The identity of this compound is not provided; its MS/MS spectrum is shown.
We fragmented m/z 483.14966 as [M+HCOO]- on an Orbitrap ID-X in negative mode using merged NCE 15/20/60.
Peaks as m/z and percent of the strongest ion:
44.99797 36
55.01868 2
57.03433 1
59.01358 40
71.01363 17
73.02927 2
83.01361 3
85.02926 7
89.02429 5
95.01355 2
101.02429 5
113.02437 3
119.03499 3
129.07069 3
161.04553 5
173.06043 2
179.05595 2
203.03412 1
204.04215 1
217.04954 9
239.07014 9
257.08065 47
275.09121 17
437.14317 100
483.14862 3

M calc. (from [M+HCOO]-): 483.14966 - 44.9982 = 438.1515 Da
Entry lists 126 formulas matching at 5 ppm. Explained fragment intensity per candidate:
C20H21F3N4O4 -0.1 ppm, 100%
C15H27N4O9P -0.2 ppm, 100%
C18H18N10O4 +0.5 ppm, 100%
C22H27FO6S +0.5 ppm, 100%
C21H26O10 -2.6 ppm, 100%
Tie-break: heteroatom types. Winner C21H26O10 (-2.6 ppm, RDBE 9); runner-up C18H18N10O4 needs more element kinds.
So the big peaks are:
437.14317 C21H25O10-, loss of formic acid from the adduct (CH2O2)
275.09121 C15H15O5-, loss of C7H12O7
257.08065 C15H13O4-, loss of C7H14O8
217.04954 C12H9O4-, loss of C10H18O8
71.01363 C3H3O2-, loss of C19H24O10
59.01358 C2H3O2-, loss of C20H24O10; acetate or sugar cross-ring ion
44.99797 CHO2-, loss of C21H26O10
Answer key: Monnieriside g (C21H26O10); SMILES Cc1cc(=O)c2c(O)c3c(cc2o1)OC(C(C)(C)OC1OC(CO)C(O)C(O)C1O)C3
Biosynthetic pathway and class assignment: Polyketides; Chromanes
Which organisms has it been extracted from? Cnidium monnieri
